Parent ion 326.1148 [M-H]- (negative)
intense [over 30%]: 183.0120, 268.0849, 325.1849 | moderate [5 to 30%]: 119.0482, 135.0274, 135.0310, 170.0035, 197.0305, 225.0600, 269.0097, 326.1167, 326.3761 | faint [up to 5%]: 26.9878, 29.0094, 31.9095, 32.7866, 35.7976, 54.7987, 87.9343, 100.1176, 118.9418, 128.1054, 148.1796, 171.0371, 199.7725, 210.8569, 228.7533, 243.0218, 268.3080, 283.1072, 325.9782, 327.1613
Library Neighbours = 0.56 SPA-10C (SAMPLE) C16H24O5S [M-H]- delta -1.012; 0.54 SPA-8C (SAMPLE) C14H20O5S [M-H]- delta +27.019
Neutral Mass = 327.1219
Formula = C17H17N3O4
Precursor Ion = C17H16N3O4-
Fragments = 268.0849 C15H12N2O3-
Rdbe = 11
Smiles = NC(=O)COc1ccc(NC(=O)c2cc(C3CC3)[nH]c(=O)c2)cc1
Instrument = Bruker timsTOF Pro 2
Collision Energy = stepped 20/40/60 eV
Ccs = 197.3
